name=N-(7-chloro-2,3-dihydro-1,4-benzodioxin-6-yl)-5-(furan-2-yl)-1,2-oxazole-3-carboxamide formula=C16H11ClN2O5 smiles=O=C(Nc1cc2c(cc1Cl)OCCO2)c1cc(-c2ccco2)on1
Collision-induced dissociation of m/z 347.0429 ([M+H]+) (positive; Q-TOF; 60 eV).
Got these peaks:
- S over 30%: 160.0274 [C8H4N2O2+] 128.9982 [C8HO2+] 106.0296 [C6H4NO+] 95.0133 94.0292
- M 5 to 30%: 199.0506 [C11H7N2O2+] 196.0169 [C9H7ClNO2+] 188.0221 185.0244 184.0170 [C8H7ClNO2+] 171.0565 162.0192 [C8H4NO3+] 158.0017 [C6H5ClNO2+] 140.9743 [C6H2ClO2+] 132.0326 [C7H4N2O+] 130.9903 112.9796 [C5H2ClO+] 104.0378 90.0346 [C6H4N+] 78.0351
Collision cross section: 176.7
